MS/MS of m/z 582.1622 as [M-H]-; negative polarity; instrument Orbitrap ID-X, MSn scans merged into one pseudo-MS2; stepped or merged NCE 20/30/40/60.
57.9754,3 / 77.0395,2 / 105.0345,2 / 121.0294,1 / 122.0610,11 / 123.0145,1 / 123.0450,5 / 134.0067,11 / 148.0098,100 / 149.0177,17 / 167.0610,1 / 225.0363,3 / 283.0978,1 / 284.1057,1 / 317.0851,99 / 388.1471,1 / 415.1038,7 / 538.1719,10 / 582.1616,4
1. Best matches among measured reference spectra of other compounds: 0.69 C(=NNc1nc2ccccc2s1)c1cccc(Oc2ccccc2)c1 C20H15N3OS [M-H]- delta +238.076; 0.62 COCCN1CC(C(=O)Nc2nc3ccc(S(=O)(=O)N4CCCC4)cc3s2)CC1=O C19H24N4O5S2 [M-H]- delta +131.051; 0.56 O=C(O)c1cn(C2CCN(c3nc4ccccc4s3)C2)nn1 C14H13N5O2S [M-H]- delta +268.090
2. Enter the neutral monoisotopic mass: 583.1712
3. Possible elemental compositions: C21H32F6N3O5PS (-1.7 ppm), C31H29N5O3S2 (-2.9 ppm), C20H34N5O11PS (-3.2 ppm); 342 CHNOPSFCl formulas within 5 ppm
4. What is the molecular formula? C31H29N5O3S2
5. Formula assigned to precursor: C31H28N5O3S2-
6. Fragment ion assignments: 149.0177 C7H5N2S-; 148.0098 C7H4N2S-; 134.0067 C7H4NS-
7. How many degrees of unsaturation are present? 20
8. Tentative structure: c1cc2c(cc1-c1nc(C(=O)O)c(CCCOc3ccc(CN)cc3)s1)C(=NNc1nc3ccccc3s1)CCC2
